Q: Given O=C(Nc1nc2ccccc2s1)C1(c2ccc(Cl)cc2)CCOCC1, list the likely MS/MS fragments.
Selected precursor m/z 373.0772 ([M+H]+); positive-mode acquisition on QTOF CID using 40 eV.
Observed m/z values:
m/z 103.0549/38|115.0547/42|116.0624/34|125.0160/981|129.0706/155|130.0784/238|137.0159/372|138.9950/30|139.0316/574|141.0703/61|142.0784/160|151.0325/999|165.0472/943|167.0285/163|167.0631/56|177.0471/248|195.0579/416
CCS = 188.7
